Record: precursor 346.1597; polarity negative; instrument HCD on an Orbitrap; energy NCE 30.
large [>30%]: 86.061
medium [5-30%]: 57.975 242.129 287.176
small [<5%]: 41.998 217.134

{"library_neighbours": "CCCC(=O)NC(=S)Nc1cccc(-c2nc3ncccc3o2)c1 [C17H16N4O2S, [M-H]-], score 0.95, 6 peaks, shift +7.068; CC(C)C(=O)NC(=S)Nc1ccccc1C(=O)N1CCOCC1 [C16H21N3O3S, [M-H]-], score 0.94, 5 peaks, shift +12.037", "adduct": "[M-H]-", "candidate_formulas": "C16H19F2N7 (-0.1 ppm), C18H25N3O2S (+0.7 ppm), C17H27ClFNO3 (+1.8 ppm), C15H23F2N3O4 (+3.8 ppm); 27 CHNOPSFCl formulas within 5 ppm", "formula": "C18H25N3O2S", "precursor_ion": "C18H24N3O2S-", "rdbe": "8", "name": "N-[4-(1-azepanylcarbonyl)phenyl]-N'-isobutyrylthiourea", "smiles": "CC(C)C(=O)NC(=S)Nc1ccc(C(=O)N2CCCCCC2)cc1"}
